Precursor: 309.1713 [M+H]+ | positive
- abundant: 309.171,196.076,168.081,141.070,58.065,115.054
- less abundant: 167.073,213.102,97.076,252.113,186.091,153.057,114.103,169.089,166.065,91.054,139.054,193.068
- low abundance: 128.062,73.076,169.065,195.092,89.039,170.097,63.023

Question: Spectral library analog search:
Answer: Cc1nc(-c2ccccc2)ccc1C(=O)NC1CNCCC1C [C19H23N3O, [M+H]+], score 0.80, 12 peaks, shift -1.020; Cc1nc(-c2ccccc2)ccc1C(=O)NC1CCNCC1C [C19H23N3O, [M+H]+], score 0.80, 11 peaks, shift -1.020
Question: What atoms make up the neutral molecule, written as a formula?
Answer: C18H20N4O
Question: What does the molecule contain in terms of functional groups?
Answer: secondary amine; benzene ring; pyridine
Question: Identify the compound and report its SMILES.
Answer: CNC(C)Cc1noc(-c2ccc(-c3ccccc3)nc2C)n1
Question: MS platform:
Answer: Orbitrap ID-X, MSn scans merged into one pseudo-MS2
Question: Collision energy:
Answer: merged NCE 20/30/40/60
